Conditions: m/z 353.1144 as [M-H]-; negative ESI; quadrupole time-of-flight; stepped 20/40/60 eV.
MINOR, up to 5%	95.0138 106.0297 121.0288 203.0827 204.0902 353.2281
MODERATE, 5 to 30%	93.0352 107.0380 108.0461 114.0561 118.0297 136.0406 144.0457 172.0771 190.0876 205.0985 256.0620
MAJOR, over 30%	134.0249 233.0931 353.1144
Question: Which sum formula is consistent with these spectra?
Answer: C19H18N2O5
Question: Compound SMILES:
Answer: O=C(Nc1ccc2c(c1)OCO2)C1CCCN1C(=O)c1ccccc1O
